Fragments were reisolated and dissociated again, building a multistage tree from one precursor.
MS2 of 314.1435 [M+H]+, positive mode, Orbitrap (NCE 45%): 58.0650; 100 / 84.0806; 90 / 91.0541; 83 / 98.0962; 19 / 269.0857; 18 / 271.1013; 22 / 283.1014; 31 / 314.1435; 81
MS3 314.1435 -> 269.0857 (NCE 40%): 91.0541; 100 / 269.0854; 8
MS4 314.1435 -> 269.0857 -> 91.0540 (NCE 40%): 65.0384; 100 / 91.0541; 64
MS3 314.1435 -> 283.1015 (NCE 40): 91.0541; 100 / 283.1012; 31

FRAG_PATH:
C16H20N5S+ -(C2H7N)-> C14H13N4S+ -(C7H6N4S)-> C7H7+
C16H20N5S+ -(CH5N)-> C15H15N4S+
FORMULA	C16H19N5S
SMILES	CN1CCCC(c2nnc3sc(Cc4ccccc4)nn23)C1
